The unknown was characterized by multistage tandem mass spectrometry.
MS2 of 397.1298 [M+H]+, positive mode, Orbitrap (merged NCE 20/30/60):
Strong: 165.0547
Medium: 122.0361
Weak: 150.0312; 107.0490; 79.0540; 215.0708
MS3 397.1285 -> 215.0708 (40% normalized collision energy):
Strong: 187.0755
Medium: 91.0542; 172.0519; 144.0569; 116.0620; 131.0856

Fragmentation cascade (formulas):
C22H21O7+ -(C9H10O4)-> C13H11O3+
Q: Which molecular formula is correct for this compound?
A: C22H20O7
Q: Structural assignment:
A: CC=CC1=CC2=CC(=O)C(C)(OC(=O)c3c(C)cc(O)cc3OC)C(=O)C2=CO1
Q: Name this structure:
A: [7-methyl-6,8-dioxo-3-[(E)-prop-1-enyl]isochromen-7-yl] 4-hydroxy-2-methoxy-6-methylbenzoate
